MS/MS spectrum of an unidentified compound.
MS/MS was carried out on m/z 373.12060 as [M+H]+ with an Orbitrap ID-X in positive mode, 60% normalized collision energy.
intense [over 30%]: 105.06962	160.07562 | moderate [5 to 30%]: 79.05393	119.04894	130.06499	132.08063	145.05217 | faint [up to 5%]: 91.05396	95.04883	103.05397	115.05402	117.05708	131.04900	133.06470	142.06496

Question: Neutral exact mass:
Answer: 372.1144
Question: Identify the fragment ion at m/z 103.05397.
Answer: C8H7+
Question: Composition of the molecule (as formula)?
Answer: C19H20N2O4S
Question: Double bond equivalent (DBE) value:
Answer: 11
Question: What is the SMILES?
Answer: O=S(=O)(Cc1ccccc1C)NC(=O)CN1CCc2ccccc2C1=O
